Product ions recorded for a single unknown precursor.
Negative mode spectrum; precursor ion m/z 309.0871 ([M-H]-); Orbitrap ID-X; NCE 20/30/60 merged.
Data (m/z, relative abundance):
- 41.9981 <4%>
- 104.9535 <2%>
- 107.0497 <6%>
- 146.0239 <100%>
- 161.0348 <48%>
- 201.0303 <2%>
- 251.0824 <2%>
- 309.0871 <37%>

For [M-H]- the neutral molecule weighs 309.0871 + 1.0073 = 310.0944.
31 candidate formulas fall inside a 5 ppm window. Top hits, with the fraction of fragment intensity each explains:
C11H15N6O3P +0.2 ppm, 96%
C12H15ClN6O2 -0.4 ppm, 97%
C10H11FN8O3 +1.8 ppm, 96%
C17H14N2O4 -3.2 ppm, 96%
C15H13F3N2O2 +4.7 ppm, 96%
Result: C17H14N2O4 (-3.2 ppm, RDBE 12). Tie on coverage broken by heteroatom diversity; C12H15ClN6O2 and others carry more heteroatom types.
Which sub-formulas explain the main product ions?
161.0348 C8H5N2O2-, loss of C9H8O2
146.0239 C8H4NO2-, loss of C9H9NO2
107.0497 C7H7O-, loss of C10H6N2O3
41.9981 CNO-, loss of C16H13NO3; cyanate
Matched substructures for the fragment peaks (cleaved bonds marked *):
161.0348 *NN1C(=O)c2ccccc2C1=O
146.0239 *N1C(=O)c2ccccc2C1=O
107.0497 *Oc1ccccc1C
The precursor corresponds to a C17H14N2O4 species with structure Cc1ccccc1OCC(=O)NN1C(=O)c2ccccc2C1=O.
